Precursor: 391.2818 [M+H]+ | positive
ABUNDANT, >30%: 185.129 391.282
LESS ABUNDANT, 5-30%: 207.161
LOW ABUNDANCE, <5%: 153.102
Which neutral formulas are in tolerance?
C20H34N6O2 (+0.5 ppm), C19H39ClN4O2 (-4.2 ppm), C17H35F5N4 (-9.4 ppm); 24 CHNOPSFCl formulas within 10 ppm
Which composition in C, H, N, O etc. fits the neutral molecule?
C20H34N6O2
Can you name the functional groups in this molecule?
methoxy, tertiary amine, urea, piperidine, piperazine, pyrimidine
Tentative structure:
COCCN1CCC(NC(=O)N2CCN(c3nccc(C(C)C)n3)CC2)CC1
Which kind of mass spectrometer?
Bruker timsTOF Pro 2
Collision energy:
20 eV
Collision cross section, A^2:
206.3
